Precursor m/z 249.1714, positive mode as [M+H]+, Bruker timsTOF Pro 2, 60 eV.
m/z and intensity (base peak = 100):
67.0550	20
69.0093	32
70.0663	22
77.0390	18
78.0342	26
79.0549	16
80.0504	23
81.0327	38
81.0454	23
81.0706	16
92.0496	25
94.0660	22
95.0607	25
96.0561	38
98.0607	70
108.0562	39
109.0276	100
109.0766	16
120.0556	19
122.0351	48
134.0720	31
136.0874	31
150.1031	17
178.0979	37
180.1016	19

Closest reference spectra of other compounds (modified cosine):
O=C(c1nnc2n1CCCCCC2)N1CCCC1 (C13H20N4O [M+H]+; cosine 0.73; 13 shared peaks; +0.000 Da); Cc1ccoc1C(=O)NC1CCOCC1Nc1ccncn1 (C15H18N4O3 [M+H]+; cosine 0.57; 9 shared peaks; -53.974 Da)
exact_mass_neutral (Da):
248.1637
Candidate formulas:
C13H20N4O (+1.7 ppm), C10H21FN4O2 (-2.9 ppm), C13H28S2 (+3.5 ppm), C11H25N2O2P (-5.0 ppm), C12H25ClN2O (-5.7 ppm); 6 CHNOPSFCl formulas within 10 ppm
What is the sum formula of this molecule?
C13H20N4O
Any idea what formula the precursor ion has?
C13H21N4O+
Peak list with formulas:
178.0979 C9H12N3O+, 136.0874 C7H10N3+, 122.0351 C5H4N3O+, 109.0276 C4H3N3O+, 108.0562 C5H6N3+, 98.0607 C5H8NO+, 96.0561 C4H6N3+, 81.0327 C5H5O+
What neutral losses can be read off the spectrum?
C4H9N (pyrrolidine) to 178.0979
Enter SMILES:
CC1(C)CCc2nnc(C(=O)N3CCCC3)n2C1
